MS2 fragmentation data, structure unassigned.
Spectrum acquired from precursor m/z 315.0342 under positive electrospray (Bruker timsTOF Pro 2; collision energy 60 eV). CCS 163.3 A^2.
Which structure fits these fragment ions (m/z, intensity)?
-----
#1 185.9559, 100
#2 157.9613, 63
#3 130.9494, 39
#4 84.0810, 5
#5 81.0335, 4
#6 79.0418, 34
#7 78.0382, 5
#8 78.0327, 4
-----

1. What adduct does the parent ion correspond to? [M+H]+
2. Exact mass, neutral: 314.0266
3. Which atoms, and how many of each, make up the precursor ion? C12H16BrN2O3+
4. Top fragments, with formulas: 185.9559 C6H5BrNO+, 157.9613 C5H5BrN+, 84.0810 C5H10N+, 81.0335 C5H5O+, 79.0418 C5H5N+, 78.0327 C5H4N+
5. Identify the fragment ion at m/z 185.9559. C6H5BrNO+
6. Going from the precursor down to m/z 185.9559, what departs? C6H11NO2
7. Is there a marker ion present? 84.0810 = tetrahydropyridinium (piperidine type)
8. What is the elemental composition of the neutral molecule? C12H15BrN2O3
9. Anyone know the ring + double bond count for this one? 6
10. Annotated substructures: carboxylic acid, amide, piperidine, aryl bromide
11. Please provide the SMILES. Cn1cc(Br)cc1C(=O)N1CCC(C(=O)O)CC1
